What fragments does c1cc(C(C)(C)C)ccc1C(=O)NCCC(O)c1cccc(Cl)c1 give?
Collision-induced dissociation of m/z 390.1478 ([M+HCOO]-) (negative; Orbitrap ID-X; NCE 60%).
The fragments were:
41.9981, 15
44.9977, 100
176.1074, 57
